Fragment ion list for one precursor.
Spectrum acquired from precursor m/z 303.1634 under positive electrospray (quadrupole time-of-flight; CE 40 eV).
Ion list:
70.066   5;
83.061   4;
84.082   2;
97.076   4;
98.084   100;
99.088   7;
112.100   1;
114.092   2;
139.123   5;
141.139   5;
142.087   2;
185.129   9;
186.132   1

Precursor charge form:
[M+H]+
What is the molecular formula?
C13H20F2N4O2
What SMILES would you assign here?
CCC(C(=O)O)N1CCN(Cc2nccn2C(F)F)CC1
Name:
2-(4-{[1-(difluoromethyl)-1H-imidazol-2-yl]methyl}piperazin-1-yl)butanoic acid
